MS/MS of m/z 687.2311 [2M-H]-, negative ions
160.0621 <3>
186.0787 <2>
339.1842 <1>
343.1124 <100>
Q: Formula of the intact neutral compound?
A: C16H14F2N6O
Q: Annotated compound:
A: 6-[4-(2,4-difluorobenzoyl)piperazin-1-yl]-7H-purine
Q: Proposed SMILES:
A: O=C(c1ccc(F)cc1F)N1CCN(c2ncnc3nc[nH]c23)CC1
Q: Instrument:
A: Bruker timsTOF Pro 2
Q: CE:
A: stepped 20/40/60 eV
Q: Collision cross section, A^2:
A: 260.4
